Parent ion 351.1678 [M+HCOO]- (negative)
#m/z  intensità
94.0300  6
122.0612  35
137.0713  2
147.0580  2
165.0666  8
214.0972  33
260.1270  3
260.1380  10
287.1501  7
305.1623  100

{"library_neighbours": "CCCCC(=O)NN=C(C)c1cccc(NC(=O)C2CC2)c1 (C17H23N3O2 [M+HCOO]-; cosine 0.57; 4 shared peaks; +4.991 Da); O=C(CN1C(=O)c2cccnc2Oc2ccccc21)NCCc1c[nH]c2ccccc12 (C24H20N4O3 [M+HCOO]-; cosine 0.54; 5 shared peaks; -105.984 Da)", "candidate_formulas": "C15H22N4O3 (+1.3 ppm), C15H25ClF2N2 (+7.1 ppm), C12H26N4O3S (-9.7 ppm); 15 CHNOPSFCl formulas within 10 ppm", "formula": "C15H22N4O3", "precursor_ion": "C16H23N4O5-", "name": "N-[1-(carbamoylmethyl)piperidin-4-yl]-6-ethoxypyridine-3-carboxamide", "smiles": "CCOc1ccc(C(=O)NC2CCN(CC(N)=O)CC2)cn1", "instrument": "Bruker timsTOF Pro 2", "collision_energy": "40 eV", "ccs": "190.5"}
